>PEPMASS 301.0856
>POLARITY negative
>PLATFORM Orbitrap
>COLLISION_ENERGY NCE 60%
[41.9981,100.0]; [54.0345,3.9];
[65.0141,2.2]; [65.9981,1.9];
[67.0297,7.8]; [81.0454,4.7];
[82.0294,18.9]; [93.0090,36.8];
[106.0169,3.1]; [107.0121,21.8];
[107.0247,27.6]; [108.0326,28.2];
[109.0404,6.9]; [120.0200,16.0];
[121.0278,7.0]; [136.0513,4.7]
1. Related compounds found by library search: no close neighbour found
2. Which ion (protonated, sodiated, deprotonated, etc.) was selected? [M-H]-
3. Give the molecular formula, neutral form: C13H11FN6O2
4. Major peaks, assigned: 41.9981 CNO-
5. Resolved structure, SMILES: c12nnn(CC(=O)Nc3cccc(F)c3)c(=O)c1cnn2C
